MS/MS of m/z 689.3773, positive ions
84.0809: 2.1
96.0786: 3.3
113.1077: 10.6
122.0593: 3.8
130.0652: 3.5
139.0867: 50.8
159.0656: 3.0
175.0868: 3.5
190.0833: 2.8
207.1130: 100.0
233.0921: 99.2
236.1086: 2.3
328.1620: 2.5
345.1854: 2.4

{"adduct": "[2M+H]+", "formula": "C18H24N4O3", "fragments": "233.0921 C12H13N2O3+, 207.1130 C11H15N2O2+, 139.0867 C7H11N2O+", "smiles": "COC(=O)c1ccc(CNC(=O)NCC23CC(CN2)C3)nc1C1CC1", "instrument": "Bruker timsTOF Pro 2", "collision_energy": "60 eV", "ccs": "257.8"}
